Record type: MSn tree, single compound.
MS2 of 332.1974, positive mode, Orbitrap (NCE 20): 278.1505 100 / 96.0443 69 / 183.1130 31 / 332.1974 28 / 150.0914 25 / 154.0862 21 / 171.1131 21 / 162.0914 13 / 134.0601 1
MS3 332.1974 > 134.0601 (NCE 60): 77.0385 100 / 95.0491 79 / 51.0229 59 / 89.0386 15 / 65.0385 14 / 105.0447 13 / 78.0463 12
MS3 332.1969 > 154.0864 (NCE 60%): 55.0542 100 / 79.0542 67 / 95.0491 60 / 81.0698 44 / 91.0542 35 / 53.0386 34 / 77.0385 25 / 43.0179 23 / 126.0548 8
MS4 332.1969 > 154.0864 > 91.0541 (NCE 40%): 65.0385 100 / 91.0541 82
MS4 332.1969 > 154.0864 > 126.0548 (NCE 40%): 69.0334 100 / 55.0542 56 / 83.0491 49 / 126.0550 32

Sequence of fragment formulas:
C18H26N3O3+ -(C10H18N2O2)-> C8H8NO+
C18H26N3O3+ -(C10H14N2O)-> C8H12NO2+ -(CH5NO2)-> C7H7+
C18H26N3O3+ -(C10H14N2O)-> C8H12NO2+ -(C2H4)-> C6H8NO2+
adduct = [M+H]+
formula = C18H25N3O3
smiles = O=C(NCc1ccc(OCC2CC2)nc1)N1CCC2(CCO2)CC1
